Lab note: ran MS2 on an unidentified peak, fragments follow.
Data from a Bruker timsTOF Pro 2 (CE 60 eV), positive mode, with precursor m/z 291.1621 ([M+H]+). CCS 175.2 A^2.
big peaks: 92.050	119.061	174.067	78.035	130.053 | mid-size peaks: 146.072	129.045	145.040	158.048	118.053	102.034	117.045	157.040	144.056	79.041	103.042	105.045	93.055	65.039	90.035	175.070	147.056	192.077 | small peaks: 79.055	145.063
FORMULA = C15H19FN4O
GROUPS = amide; primary amine; pyridine; imidazole
SMILES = C1CCC(F)C(NC(=O)c2cn3cc(CN)ccc3n2)C1
